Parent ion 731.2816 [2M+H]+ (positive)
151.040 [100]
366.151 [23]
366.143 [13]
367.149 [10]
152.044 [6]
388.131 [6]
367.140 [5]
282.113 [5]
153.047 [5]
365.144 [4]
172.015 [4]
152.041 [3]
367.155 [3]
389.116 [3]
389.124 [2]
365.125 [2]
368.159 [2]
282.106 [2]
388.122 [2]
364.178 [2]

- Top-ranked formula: C20H19N3O4
- Groups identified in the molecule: amide; phenol; methoxy; benzene ring
- Resolved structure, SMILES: c1c(O)ccc(OC)c1C(=O)N1Cc2ccccc2CC1c1nnc(C)o1
- Identify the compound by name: 4-methoxy-3-[3-(5-methyl-1,3,4-oxadiazol-2-yl)-1,2,3,4-tetrahydroisoquinoline-2-carbonyl]phenol
- Instrument: Bruker timsTOF Pro 2
- Collision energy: 40 eV
- Collision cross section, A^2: 262.5
